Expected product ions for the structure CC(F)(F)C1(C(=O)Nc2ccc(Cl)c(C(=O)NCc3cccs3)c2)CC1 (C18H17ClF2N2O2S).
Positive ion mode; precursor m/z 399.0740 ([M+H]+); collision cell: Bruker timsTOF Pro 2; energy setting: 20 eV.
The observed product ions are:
97.011;23% (C5H5S+)
266.038;20% (C13H10ClFNO2+)
286.045;100%
295.064;3% (C14H13ClFN2O2+)
315.071;2% (C14H14ClF2N2O2+)
359.062;2% (C18H16ClN2O2S+)
379.068;6% (C18H17ClFN2O2S+)
399.075;3% (C18H18ClF2N2O2S+)
